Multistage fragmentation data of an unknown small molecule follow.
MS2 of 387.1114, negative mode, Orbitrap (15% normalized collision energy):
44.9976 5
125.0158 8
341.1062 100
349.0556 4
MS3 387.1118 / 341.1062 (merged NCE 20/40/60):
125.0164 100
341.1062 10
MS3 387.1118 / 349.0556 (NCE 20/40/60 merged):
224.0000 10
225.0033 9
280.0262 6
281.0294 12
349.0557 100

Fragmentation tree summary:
C20H20ClN2O4-, minus CH2O2 gives C19H18ClN2O2-
Question: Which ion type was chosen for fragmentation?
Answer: [M+HCOO]-
Question: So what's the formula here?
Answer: C19H19ClN2O2
Question: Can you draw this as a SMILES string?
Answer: CCN1C(=O)CCc2cc(NC(=O)Cc3ccccc3Cl)ccc21
Question: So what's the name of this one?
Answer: 2-(2-chlorophenyl)-N-(1-ethyl-2-oxo-1,2,3,4-tetrahydroquinolin-6-yl)acetamide
